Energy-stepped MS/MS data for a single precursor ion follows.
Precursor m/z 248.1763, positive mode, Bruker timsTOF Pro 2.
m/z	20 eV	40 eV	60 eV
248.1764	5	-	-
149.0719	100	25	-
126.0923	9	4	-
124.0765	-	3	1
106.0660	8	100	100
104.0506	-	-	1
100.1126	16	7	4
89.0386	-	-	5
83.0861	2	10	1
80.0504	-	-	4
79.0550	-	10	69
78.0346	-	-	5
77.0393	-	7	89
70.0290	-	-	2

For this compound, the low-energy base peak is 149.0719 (C8H9N2O+) and the high-energy base peak is 106.0660 (C7H8N+).
What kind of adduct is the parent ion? [M+H]+
Annotate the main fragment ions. 149.0719 C8H9N2O+, 106.0660 C7H8N+, 100.1126 C6H14N+, 83.0861 C6H11+, 79.0550 C6H7+, 77.0393 C6H5+
Suggest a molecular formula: C14H21N3O
Top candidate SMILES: Cc1cccc(CNC(=O)N2C(C)CCC2C)n1
